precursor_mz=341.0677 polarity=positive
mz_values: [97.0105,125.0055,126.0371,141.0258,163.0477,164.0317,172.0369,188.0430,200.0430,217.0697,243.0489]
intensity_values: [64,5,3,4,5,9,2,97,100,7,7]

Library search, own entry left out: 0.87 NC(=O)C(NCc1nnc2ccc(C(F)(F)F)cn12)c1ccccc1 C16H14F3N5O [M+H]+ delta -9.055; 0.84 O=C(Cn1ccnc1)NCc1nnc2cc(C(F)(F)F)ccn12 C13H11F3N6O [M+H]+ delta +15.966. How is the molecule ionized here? [M+H]+. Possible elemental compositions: C14H11F3N4OS (-0.4 ppm), C8H11ClF2N8O3 (-1.9 ppm), C10H13N8O2PS (-4.6 ppm), C9H14F2N6O2S2 (+4.9 ppm), C17H5FN8 (-5.0 ppm); 58 CHNOPSFCl formulas within 5 ppm. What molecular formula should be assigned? C14H11F3N4OS. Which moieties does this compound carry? amide, pyridine, thiophene, trifluoromethyl. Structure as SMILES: O=C(Cc1ccsc1)NCc1nnc2cc(C(F)(F)F)ccn12. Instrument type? Orbitrap ID-X. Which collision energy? 60% (normalized).
